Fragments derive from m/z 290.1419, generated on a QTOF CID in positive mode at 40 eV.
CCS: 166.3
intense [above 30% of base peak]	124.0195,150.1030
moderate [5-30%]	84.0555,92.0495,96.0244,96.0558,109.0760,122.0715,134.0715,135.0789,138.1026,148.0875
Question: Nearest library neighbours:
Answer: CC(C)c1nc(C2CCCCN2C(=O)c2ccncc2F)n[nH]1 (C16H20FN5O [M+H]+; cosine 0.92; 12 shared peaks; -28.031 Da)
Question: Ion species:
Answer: [M+H]+
Question: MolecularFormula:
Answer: C14H16FN5O
Question: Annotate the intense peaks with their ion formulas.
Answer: 150.1030 C8H12N3+, 138.1026 C7H12N3+, 134.0715 C7H8N3+, 124.0195 C6H3FNO+, 122.0715 C6H8N3+, 96.0558 C4H6N3+, 96.0244 C5H3FN+, 92.0495 C6H6N+
Question: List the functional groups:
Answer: amide, pyridine, piperidine, aryl fluoride
Question: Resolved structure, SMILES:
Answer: C1CCN(C(=O)c2ccncc2F)C(c2n[nH]c(C)n2)C1
Question: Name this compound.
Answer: 3-fluoro-4-[2-(5-methyl-1H-1,2,4-triazol-3-yl)piperidine-1-carbonyl]pyridine
